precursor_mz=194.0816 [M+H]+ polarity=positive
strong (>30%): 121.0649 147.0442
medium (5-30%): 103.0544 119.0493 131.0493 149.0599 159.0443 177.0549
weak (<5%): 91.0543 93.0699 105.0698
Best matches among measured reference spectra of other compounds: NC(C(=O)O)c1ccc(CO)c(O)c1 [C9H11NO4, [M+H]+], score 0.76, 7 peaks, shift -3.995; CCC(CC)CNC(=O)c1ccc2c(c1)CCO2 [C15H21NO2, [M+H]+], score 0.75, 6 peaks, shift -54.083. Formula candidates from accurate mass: C10H11NO3 (+2.2 ppm), C8H13F2NS (+3.3 ppm), C7H12FNO4 (-3.7 ppm). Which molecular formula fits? C10H11NO3. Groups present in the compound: carboxylic acid, primary amine, benzene ring. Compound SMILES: NC1(C(=O)O)CCOc2ccccc21. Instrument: Orbitrap ID-X. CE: NCE 30.
